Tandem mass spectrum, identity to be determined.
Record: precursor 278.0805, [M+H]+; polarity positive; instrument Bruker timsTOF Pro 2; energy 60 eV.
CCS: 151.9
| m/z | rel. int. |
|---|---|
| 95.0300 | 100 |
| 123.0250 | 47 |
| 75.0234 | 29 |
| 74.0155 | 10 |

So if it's [M+H]+, the molecule itself is 278.0805 - 1.0073 = 277.0732 Da.
Accurate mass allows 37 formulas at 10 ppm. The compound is C12H11F4NO2 (+2.3 ppm, 6 rings plus double bonds).
Peak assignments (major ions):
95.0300 C3H5F2O+, loss of C9H7F2NO
75.0234 C6H3+, loss of C6H9F4NO2
74.0155 C6H2+, loss of C6H10F4NO2
For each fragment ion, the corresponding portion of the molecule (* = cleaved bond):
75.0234 *c1ccccc1*
74.0155 *c1ccccc1*
Structure: O=C(c1ccccc1F)N1CCC(O)(C(F)(F)F)C1 (C12H11F4NO2).
